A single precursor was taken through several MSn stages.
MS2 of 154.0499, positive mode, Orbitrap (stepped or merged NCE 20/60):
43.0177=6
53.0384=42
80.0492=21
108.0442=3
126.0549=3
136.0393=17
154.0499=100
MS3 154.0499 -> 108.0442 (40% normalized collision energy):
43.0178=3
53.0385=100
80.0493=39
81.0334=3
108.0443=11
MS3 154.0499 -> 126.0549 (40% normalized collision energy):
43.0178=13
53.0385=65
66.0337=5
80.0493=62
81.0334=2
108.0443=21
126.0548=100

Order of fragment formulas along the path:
C7H8NO3+ -(CH2O2)-> C6H6NO+
C7H8NO3+ -(CO)-> C6H8NO2+
1. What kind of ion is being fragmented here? [M+H]+
2. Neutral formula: C7H7NO3
3. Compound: 2-Hydroxy-6-methylnicotinic acid
4. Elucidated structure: c1(C)ccc(C(=O)O)c(=O)[nH]1
